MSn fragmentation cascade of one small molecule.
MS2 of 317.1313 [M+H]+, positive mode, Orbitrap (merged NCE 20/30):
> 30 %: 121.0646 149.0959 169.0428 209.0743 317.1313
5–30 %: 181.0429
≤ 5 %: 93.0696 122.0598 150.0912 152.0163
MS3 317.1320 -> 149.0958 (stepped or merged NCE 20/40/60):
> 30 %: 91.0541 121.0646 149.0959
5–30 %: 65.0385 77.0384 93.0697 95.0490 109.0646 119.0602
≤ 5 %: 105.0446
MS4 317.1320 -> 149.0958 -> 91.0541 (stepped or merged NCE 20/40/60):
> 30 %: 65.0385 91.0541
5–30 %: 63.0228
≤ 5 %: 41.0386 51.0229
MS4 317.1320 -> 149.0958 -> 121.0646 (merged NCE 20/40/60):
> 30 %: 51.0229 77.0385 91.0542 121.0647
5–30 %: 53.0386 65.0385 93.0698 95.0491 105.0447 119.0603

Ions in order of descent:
C17H21N2O2S+ -(C7H8N2OS)-> C10H13O+ -(C3H6O)-> C7H7+
C17H21N2O2S+ -(C7H8N2OS)-> C10H13O+ -(C2H4)-> C8H9O+
Question: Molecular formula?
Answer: C17H20N2O2S
Question: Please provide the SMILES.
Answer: Cc1ccc(OCCCSc2nc(=O)c3c([nH]2)CCC3)cc1
